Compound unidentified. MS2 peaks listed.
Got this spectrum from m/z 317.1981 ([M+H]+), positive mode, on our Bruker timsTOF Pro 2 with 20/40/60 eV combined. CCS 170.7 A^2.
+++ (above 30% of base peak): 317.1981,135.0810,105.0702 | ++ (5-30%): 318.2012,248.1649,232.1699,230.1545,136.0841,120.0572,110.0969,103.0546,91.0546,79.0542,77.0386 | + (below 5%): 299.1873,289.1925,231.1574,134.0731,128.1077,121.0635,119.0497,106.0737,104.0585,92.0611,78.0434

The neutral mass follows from [M+H]+ as 317.1981 - 1.0073 = 316.1908 Da.
There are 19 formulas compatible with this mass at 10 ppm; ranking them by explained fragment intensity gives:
C17H24N4O2 +2.8 ppm, 89%
C10H21FN10O +7.7 ppm, 83%
C14H25FN4O3 -0.8 ppm, 82%
C15H29N2O3P -2.4 ppm, 73%
Top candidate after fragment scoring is C17H24N4O2 at +2.8 ppm with RDBE 8.
Here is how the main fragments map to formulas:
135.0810 C9H11O+, loss of C8H14N4O
105.0702 C8H9+, loss of C9H16N4O2
103.0546 C8H7+, loss of C9H18N4O2
79.0542 C6H7+, loss of C11H18N4O2
77.0386 C6H5+, loss of C11H20N4O2; phenyl
Cleaved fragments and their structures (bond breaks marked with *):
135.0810 *CCc1ccc(OC)cc1
105.0702 *CCc1ccc(*)cc1
103.0546 *CCc1ccc(*)cc1
79.0542 *c1ccc(*)cc1
This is 1-[2-(4-methoxyphenyl)ethyl]-3-[(1H-1,2,3-triazol-1-yl)methyl]piperidin-3-ol (C17H24N4O2): COc1ccc(CCN2CCCC(O)(Cn3ccnn3)C2)cc1
